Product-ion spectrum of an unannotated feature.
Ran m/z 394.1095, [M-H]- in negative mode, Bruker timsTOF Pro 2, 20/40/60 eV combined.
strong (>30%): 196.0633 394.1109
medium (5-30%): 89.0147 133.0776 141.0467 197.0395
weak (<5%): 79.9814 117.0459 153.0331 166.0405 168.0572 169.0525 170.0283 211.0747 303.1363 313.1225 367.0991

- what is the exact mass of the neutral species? 395.1164
- PRECURSOR_FORMULA: C18H16N7O2S-
- Product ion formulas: 196.0633 C10H6N5-; 170.0283 C7H8NO2S-; 79.9814 H2NO2S-
- Formula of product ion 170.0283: C7H8NO2S-
- Product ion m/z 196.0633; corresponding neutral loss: C8H10N2O2S
- Give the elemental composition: C18H17N7O2S
- Note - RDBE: 14
- Which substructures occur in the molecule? aniline nitrogen; sulfonamide; benzene ring; pyridine
- Inferred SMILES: Cc1cc(CNc2ccc3nnc(-c4ccccn4)n3n2)ccc1S(N)(=O)=O
